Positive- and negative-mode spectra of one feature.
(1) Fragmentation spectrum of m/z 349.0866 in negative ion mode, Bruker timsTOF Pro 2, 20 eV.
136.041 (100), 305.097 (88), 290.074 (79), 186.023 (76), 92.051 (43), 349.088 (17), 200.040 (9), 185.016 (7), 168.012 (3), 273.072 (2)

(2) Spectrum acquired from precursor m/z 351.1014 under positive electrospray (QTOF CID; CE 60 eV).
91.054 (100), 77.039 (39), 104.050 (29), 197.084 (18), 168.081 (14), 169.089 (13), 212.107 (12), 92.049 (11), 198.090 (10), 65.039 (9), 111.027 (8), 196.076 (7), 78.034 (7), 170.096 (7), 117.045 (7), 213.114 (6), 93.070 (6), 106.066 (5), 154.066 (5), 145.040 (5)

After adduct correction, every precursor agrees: 350.0939 from 349.0866 as [M-H]-; 350.0941 from 351.1014 as [M+H]+.
{"formula": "C16H18N2O5S", "fragments": "from the [M-H]- precursor, 305.097 C15H17N2O3S-, 290.074 C14H14N2O3S-, 186.023 C7H8NO3S-, 136.041 C7H6NO2-, 92.051 C6H6N-", "smiles": "c1ccc(C(=O)O)nc1CCNS(=O)(=O)c1cc(C)ccc1OC", "name": "6-[2-(2-methoxy-5-methylbenzenesulfonamido)ethyl]pyridine-2-carboxylic acid"}
